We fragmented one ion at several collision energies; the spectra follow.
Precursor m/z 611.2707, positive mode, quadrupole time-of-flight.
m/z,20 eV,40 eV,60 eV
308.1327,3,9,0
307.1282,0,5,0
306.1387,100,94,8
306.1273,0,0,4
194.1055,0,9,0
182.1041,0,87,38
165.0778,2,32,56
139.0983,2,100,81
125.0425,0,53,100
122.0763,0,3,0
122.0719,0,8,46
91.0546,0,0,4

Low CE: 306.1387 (C14H20N5OS+) most intense. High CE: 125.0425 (C7H9S+) most intense.
{"adduct": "[2M+H]+", "fragments": "306.1387 C14H20N5OS+; 182.1041 C7H12N5O+; 165.0778 C7H9N4O+; 139.0983 C6H11N4+; 125.0425 C7H9S+; 122.0719 C6H8N3+", "formula": "C14H19N5OS", "smiles": "CCc1ccc(CNC(=O)NCc2nnc3n2CCC3)s1", "name": "3-[(5-ethylthiophen-2-yl)methyl]-1-({5H,6H,7H-pyrrolo[2,1-c][1,2,4]triazol-3-yl}methyl)urea"}
